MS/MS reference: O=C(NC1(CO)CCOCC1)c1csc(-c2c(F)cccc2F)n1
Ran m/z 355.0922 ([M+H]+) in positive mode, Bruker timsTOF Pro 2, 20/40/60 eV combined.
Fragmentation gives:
223.9985 [100]
241.0246 [72]
196.0034 [14]
152.0314 [9]
355.0933 [7]
242.0088 [5]
337.0827 [3]
97.0659 [3]
223.0146 [2]
